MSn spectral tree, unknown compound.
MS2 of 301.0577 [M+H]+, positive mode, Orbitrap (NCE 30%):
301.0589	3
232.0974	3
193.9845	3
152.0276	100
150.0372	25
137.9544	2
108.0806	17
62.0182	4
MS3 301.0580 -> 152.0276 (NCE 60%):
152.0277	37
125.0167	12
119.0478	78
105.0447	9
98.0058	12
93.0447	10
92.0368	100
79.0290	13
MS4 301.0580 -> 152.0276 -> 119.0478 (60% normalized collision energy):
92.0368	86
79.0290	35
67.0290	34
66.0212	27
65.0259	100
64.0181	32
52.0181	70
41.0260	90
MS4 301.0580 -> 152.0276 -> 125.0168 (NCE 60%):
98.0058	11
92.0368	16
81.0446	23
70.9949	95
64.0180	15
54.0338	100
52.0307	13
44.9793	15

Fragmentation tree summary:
C14H13N4S2+ -(C8H7NS)-> C6H6N3S+ -(HS)-> C6H5N3+
C14H13N4S2+ -(C8H7NS)-> C6H6N3S+ -(CHN)-> C5H5N2S+
Question: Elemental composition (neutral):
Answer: C14H12N4S2
Question: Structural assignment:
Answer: n1snc2cc(NC(=S)Nc3ccc(C)cc3)ccc12
